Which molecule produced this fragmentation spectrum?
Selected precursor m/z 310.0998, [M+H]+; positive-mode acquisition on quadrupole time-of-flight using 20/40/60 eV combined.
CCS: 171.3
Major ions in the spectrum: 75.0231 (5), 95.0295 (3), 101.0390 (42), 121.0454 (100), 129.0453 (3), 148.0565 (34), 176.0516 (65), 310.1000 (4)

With [M+H]+ as the ion type, we get M = 310.0998 - 1.0073 = 309.0925.
Of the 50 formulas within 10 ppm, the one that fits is C17H12FN3O2 (+3.8 ppm, RDBE 13).
Here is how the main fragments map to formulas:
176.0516 C10H7FNO+, loss of C7H6N2O
148.0565 C9H7FN+, loss of C8H6N2O2
129.0453 C8H5N2+, loss of C9H8FNO2
75.0231 C6H3+, loss of C11H10FN3O2
Putative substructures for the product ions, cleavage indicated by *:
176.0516 *Cc1coc(-c2cccc(F)c2)n1
75.0231 *c1cccc(*)c1
Everything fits Cc1ccn(Cc2coc(-c3cccc(F)c3)n2)c(=O)c1C#N, a C17H12FN3O2 molecule.
